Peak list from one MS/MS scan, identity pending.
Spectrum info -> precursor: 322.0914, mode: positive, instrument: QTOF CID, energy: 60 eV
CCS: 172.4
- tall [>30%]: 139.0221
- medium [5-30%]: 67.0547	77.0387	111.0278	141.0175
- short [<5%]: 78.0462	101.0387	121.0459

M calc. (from [M+H]+): 322.0914 - 1.0073 = 321.0841 Da
Elemental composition C16H16FNO3S (+2.0 ppm, RDBE 9), picked from 67 formulas within 10 ppm.
Peak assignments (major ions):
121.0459 C8H6F+, loss of C8H11NO3S
77.0387 C6H5+, loss of C10H12FNO3S; phenyl
Substructure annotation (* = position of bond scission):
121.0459 *CC(*)c1ccc(F)cc1
77.0387 *c1ccc(*)cc1
ID: Cc1cc(C(=O)NCC(C(=O)O)c2ccc(F)cc2)sc1C  FORMULA: C16H16FNO3S
